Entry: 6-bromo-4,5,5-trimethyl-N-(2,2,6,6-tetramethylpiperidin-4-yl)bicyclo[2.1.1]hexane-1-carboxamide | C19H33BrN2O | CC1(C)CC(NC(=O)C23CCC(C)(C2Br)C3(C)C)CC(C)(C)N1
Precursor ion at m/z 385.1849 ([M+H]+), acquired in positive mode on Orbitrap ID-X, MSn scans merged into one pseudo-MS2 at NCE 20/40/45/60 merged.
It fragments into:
385.1844 | 999 / 58.0651 | 334 / 123.1167 | 277 / 81.0697 | 244 / 312.0957 | 219 / 229.0223 | 186
121.1010 | 140 / 149.0960 | 115
